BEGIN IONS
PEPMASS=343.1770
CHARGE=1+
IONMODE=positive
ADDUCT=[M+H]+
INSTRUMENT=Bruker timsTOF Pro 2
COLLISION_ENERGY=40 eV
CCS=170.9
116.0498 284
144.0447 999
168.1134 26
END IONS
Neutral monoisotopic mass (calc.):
342.1692
Chemical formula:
C18H22N4O3
Give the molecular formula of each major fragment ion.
144.0447 C9H6NO+; 116.0498 C8H6N+
Q: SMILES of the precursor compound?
COCCN1C(=O)NC2CN(C(=O)c3cccc4cc[nH]c34)CCC21
